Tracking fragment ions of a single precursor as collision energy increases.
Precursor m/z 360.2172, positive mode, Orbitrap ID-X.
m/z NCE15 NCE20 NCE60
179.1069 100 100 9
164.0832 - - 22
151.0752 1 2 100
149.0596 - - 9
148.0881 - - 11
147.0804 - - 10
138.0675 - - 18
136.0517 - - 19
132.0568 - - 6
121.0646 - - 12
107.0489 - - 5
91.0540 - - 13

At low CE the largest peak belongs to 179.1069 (C11H15O2+); by high CE, 151.0752 (C9H11O2+) is largest.
adduct: [M+NH4]+
formula: C21H26O4
smiles: C=CCc1ccc(OC(C)Cc2ccc(OC)c(OC)c2)c(OC)c1
